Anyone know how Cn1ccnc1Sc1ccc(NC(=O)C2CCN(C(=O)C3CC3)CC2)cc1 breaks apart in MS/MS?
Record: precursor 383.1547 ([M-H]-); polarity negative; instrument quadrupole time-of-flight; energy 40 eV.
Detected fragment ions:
124.0803 35
150.0018 208 C7H4NOS-
204.0603 999 C10H10N3S-
296.1387 85
315.1282 34 C16H19N4OS-
315.1354 105
383.1526 211 C20H23N4O2S-
Collision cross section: 217.2
